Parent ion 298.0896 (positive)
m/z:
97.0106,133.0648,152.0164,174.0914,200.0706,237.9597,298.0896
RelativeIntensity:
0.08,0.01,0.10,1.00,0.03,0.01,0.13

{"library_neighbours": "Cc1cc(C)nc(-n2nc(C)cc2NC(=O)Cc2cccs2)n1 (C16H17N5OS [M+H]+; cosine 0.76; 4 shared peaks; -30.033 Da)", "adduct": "[M+H-H2O]+", "formula": "C17H17NO3S", "fragments": "174.0914 C11H12NO+; 152.0164 C7H6NOS+; 97.0106 C5H5S+", "smiles": "CC(O)(CNC(=O)Cc1ccsc1)c1cc2ccccc2o1", "instrument": "Orbitrap ID-X", "collision_energy": "NCE 20"}
